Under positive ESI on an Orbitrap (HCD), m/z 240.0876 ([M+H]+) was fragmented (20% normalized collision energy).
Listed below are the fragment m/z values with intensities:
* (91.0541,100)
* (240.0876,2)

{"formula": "C11H13NO5", "fragments": "91.0541 C7H7+", "smiles": "O=C(O)C(N)C(OCc1ccccc1)C(=O)O", "name": "Dl-tboa"}
